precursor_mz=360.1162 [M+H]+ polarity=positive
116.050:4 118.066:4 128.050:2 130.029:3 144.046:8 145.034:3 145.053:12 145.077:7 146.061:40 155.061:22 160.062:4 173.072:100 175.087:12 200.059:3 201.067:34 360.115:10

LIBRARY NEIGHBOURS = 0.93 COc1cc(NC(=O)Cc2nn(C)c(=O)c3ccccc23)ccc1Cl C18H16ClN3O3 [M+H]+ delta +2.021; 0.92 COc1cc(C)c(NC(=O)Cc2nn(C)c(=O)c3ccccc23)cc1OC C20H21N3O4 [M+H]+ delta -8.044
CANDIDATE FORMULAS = C18H15F2N3O3 (+2.2 ppm), C15H19ClF5NO (+3.9 ppm), C13H16ClF2N7O (+4.5 ppm), C12H20ClF2N3O5 (+8.3 ppm); 90 CHNOPSFCl formulas within 10 ppm
FORMULA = C18H15F2N3O3
FRAGMENTS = 175.087 C10H11N2O+, 160.062 C9H8N2O+, 145.034 C6H5F2NO+
RDBE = 12
SMILES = COc1c(F)cc(NC(=O)Cc2nn(C)c(=O)c3ccccc23)cc1F
INSTRUMENT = Bruker timsTOF Pro 2
COLLISION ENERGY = 40 eV
CCS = 186.2
